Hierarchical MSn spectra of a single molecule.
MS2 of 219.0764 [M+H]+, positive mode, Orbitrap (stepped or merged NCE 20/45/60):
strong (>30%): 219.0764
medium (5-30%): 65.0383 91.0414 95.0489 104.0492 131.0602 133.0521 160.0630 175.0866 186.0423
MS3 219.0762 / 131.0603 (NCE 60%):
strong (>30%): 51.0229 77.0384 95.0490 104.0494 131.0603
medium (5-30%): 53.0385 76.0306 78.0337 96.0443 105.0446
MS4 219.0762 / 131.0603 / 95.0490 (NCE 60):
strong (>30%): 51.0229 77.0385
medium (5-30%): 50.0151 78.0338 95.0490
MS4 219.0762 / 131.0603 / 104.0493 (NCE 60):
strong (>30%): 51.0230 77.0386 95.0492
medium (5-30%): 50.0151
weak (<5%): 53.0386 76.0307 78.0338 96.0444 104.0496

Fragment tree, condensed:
C11H11N2O3+, minus C3H4O3 gives C8H7N2+, minus CHN gives C7H6N+
FORMULA: C11H10N2O3
SMILES: COc1c(C(=O)O)cnn1-c1ccccc1
